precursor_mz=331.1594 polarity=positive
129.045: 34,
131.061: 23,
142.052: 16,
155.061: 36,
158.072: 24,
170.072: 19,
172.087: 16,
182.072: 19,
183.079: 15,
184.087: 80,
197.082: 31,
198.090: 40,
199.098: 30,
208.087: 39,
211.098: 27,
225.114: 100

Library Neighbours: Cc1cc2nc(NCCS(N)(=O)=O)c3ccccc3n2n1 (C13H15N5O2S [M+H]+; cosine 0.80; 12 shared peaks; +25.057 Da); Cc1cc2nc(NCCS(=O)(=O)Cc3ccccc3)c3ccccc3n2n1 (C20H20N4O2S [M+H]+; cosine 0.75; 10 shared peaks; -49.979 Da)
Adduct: [M+H]+
Candidate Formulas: C13H25ClF2N2O3 (-0.2 ppm), C17H22N4OS (+2.1 ppm), C13H27FO6S (+2.7 ppm), C11H27ClN4O3S (+8.7 ppm); 45 CHNOPSFCl formulas within 10 ppm
Formula: C17H22N4OS
Rdbe: 9
Groups: benzene ring; pyrazole; pyrimidine
Smiles: Cc1cc2nc(NCCS(=O)C(C)(C)C)c3ccccc3n2n1
Instrument: Bruker timsTOF Pro 2
Collision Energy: 60 eV
Ccs: 181.7
